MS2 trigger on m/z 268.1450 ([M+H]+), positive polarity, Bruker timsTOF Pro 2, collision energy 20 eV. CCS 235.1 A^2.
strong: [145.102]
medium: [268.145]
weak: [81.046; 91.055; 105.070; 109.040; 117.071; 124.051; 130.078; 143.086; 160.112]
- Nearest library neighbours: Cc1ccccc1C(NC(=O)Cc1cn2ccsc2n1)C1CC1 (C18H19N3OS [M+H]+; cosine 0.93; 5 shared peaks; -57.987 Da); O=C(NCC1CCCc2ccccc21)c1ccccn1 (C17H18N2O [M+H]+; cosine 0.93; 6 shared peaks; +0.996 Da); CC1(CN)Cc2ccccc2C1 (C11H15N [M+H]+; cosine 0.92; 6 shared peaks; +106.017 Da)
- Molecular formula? C16H17N3O
- Exercise: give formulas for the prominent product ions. 145.102 C11H13+; 143.086 C11H11+; 117.071 C9H9+
- Proposed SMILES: O=C(NCC1CCCc2ccccc21)c1cnccn1
